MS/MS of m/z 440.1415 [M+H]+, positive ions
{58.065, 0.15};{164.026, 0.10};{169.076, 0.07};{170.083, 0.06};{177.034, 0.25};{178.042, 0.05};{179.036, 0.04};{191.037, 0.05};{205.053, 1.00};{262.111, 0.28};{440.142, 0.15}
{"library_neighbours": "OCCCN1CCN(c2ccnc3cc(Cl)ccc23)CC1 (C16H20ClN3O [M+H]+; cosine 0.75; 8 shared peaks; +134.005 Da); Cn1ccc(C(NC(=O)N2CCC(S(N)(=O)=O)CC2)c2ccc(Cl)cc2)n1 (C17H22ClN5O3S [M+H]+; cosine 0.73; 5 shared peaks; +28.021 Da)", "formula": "C23H23Cl2N5", "smiles": "CN(CCNc1ccnc2cc(Cl)ccc12)CCNc1ccnc2cc(Cl)ccc12", "instrument": "Orbitrap ID-X", "collision_energy": "stepped or merged NCE 20/45/60"}
